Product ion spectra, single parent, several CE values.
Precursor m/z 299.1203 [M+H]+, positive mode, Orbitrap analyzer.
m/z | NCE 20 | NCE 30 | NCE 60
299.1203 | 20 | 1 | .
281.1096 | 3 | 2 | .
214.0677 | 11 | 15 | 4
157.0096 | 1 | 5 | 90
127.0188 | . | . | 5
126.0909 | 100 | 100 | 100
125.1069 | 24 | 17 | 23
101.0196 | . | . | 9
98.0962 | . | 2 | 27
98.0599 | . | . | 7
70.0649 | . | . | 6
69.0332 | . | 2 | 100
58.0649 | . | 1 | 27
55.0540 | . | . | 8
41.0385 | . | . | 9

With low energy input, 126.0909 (C7H12NO+) is the prominent product ion; with high energy input, 69.0332 (C4H5O+) is.
{"fragments": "214.0677 C10H10F2NO2+, 157.0096 C7H3F2O2+, 126.0909 C7H12NO+, 125.1069 C7H13N2+, 98.0962 C6H12N+, 69.0332 C4H5O+, 58.0649 C3H8N+", "formula": "C14H16F2N2O3", "smiles": "CC(CN1CCCC1=O)NC(=O)c1c(F)ccc(O)c1F"}
